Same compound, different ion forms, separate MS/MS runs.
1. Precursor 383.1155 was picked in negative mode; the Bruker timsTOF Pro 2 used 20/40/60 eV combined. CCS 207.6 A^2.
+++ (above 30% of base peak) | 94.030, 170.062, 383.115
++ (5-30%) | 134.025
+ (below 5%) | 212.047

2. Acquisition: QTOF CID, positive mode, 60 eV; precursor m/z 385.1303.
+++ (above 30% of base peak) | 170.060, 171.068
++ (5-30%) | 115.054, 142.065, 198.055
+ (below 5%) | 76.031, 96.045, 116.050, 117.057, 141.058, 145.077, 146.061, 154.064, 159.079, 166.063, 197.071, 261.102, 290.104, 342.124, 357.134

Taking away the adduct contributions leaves 384.1228 from 383.1155 as [M-H]-, 384.1230 from 385.1303 as [M+H]+.
Question: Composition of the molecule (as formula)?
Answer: C22H16N4O3
Question: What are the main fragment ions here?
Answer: from the [M-H]- precursor, 212.047 C11H6N3O2-; 170.062 C11H8NO-; 134.025 C7H4NO2-; 94.030 C5H4NO-
Question: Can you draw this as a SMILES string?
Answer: O=C(Nc1ccc(Oc2ncccn2)cc1)c1ccc(Oc2ccncc2)cc1
